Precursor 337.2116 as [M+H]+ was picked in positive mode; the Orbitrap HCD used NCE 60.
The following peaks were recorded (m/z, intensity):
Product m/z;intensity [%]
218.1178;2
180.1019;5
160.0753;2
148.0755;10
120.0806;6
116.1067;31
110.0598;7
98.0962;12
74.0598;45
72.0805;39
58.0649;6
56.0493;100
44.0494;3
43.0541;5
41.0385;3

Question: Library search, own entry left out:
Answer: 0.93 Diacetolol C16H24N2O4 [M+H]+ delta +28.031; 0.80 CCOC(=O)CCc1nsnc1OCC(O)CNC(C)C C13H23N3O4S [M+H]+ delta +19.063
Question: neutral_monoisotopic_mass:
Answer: 336.2049
Question: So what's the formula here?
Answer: C18H28N2O4
Question: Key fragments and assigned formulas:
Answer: 148.0755 C9H10NO+, 120.0806 C8H10N+, 116.1067 C6H14NO+, 98.0962 C6H12N+, 74.0598 C3H8NO+, 72.0805 C4H10N+, 58.0649 C3H8N+, 56.0493 C3H6N+
Question: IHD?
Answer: 6
Question: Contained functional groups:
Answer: amide; ketone; alcohol; secondary amine; benzene ring
Question: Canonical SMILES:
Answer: CCCC(=O)Nc1ccc(OCC(O)CNC(C)C)c(C(C)=O)c1
Question: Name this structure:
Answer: acebutolol
